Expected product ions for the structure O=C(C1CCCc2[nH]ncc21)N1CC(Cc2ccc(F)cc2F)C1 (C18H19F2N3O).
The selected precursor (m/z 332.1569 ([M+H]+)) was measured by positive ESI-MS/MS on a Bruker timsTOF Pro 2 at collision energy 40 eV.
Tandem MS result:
121.0766	999
167.0678	127
127.0366	108
184.0941	79
94.0657	66
Ion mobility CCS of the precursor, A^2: 177.9
